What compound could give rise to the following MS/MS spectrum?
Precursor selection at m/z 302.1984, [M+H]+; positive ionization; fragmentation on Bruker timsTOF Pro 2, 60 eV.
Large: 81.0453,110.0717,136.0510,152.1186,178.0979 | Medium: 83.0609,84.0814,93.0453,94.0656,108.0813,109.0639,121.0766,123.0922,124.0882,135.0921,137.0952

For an [M+H]+ ion, the uncharged species has mass 302.1984 - 1.0073 = 301.1911 Da.
Tolerance 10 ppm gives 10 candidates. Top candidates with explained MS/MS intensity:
C13H24FN5O2 -0.9 ppm, 75%
C14H28N3O2P -2.6 ppm, 75%
C16H23N5O +2.9 ppm, 100%
Highest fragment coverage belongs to C16H23N5O, which deviates by +2.9 ppm and has RDBE 8.
Formulas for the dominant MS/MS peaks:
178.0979 C9H12N3O+, loss of C7H12N2
152.1186 C8H14N3+, loss of C8H10N2O
136.0510 C6H6N3O+, loss of C10H18N2
110.0717 C5H8N3+, loss of C11H16N2O
81.0453 C4H5N2+, loss of C12H19N3O
Structure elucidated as C1CCCc2c1nn(C)c2NC(=O)Cc1ccn(C(C)C)n1; its formula is C16H23N5O.
